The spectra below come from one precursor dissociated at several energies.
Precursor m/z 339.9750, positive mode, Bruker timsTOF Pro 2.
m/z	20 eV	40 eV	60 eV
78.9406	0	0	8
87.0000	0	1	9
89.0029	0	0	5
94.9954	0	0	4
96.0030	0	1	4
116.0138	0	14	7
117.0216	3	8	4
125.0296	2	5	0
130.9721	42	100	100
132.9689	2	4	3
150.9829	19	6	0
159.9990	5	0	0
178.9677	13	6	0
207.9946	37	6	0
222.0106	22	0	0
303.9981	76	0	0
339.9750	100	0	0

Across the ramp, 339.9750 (C10H12Cl2N3O2S2+) is the base peak at the low end and 130.9721 (C5H4ClS+) at the high end.
adduct: [M+H]+
fragments: 303.9981 C10H11ClN3O2S2+, 222.0106 C6H9ClN3O2S+, 207.9946 C5H7ClN3O2S+, 178.9677 C4H4ClN2O2S+, 130.9721 C5H4ClS+
formula: C10H11Cl2N3O2S2
smiles: Cn1ncc(Cl)c1S(=O)(=O)N(C)Cc1ccc(Cl)s1
